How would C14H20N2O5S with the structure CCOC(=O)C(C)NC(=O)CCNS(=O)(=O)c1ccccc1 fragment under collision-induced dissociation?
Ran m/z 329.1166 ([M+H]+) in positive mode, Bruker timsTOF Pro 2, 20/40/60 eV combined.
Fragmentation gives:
77.039, 414 = C6H5+
118.088, 120 = C5H12NO2+
141.001, 524 = C6H5O2S+
170.028, 893 = C7H8NO2S+
212.037, 136 = C9H10NO3S+
239.089, 49
255.081, 999 = C11H15N2O3S+
311.107, 60 = C14H19N2O4S+
